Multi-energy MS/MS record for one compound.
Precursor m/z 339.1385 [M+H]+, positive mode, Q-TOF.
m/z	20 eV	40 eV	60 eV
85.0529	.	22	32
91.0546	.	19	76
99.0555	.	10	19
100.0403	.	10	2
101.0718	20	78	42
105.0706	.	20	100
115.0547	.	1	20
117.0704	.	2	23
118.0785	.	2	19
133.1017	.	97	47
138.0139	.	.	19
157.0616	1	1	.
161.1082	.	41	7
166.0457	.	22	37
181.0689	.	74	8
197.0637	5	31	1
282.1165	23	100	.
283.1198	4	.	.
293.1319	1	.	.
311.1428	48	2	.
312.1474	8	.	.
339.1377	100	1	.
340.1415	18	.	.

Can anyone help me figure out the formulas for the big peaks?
311.1428 C15H23N2O3S+, 282.1165 C14H20NO3S+, 197.0637 C10H13O2S+, 181.0689 C10H13OS+, 166.0457 C9H10OS+, 138.0139 C7H6OS+, 133.1017 C10H13+, 118.0785 C9H10+
Top-ranked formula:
C16H22N2O4S
Report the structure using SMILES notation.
CC(C)(C)c1ccc(S(=O)(=O)CC(=O)N2CCNC(=O)C2)cc1
